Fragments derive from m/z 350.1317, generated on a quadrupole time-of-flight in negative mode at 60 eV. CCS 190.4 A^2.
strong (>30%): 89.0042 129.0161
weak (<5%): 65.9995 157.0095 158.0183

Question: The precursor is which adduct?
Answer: [M-H]-
Question: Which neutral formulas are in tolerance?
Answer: C17H19F2N3O3 (-1.3 ppm), C14H26ClN3O3S (+1.8 ppm), C10H24F2N3O6P (+5.4 ppm); 68 CHNOPSFCl formulas within 10 ppm
Question: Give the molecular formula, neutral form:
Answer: C17H19F2N3O3
Question: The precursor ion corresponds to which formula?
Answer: C17H18F2N3O3-
Question: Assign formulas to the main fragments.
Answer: 129.0161 C6H3F2O-
Question: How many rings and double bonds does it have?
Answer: 9
Question: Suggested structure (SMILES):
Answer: O=C(Cc1noc(COc2cc(F)cc(F)c2)n1)NC1CCCCC1
Question: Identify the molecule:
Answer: N-cyclohexyl-2-{5-[(3,5-difluorophenoxy)methyl]-1,2,4-oxadiazol-3-yl}acetamide
